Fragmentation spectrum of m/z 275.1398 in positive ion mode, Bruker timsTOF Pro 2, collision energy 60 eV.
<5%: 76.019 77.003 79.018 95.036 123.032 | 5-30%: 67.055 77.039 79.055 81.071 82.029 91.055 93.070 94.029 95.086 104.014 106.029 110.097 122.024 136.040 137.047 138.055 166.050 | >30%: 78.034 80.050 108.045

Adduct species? [M+H]+
Formula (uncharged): C15H18N2O3
Compound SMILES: C(=O)(c1cncc(C(=O)OC)c1)N1CC2CCCC2C1
